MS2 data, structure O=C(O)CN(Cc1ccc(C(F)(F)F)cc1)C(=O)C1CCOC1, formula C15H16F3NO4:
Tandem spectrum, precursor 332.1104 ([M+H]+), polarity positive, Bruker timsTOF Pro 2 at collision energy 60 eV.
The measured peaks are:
strong (>30%): 159.042 [C8H6F3+] 109.046
medium (5-30%): 139.036 119.030
weak (<5%): 69.033 [C4H5O+]
